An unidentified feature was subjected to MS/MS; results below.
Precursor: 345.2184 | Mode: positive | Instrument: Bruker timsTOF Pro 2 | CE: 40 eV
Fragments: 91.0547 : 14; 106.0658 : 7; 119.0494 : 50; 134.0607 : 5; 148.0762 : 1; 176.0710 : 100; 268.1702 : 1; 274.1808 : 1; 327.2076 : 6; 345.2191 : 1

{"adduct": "[M+H]+", "formula": "C20H28N2O3", "name": "N-[(3-{9-hydroxy-3-azaspiro[5.5]undecane-3-carbonyl}phenyl)methyl]acetamide", "smiles": "CC(=O)NCc1cccc(C(=O)N2CCC3(CCC(O)CC3)CC2)c1"}
